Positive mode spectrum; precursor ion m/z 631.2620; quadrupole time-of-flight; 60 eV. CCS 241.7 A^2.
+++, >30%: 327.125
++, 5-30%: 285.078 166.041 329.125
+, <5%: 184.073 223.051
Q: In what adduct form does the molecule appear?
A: [2M+Na]+
Q: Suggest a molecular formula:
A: C15H20N4OS
Q: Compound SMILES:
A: c1cccc(C)c1NC(=O)CCSc1nncn1C(C)C
